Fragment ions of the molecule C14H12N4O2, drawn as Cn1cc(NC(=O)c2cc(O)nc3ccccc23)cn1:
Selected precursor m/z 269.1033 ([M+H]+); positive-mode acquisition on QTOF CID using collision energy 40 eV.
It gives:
mz:89.039; i:6 / mz:96.056; i:5; ann:C4H6N3+ / mz:116.050; i:100; ann:C8H6N+ / mz:127.042; i:3; ann:C9H5N+ / mz:128.049; i:7; ann:C9H6N+ / mz:144.045; i:32; ann:C9H6NO+ / mz:145.053; i:27 / mz:172.040; i:11; ann:C10H6NO2+
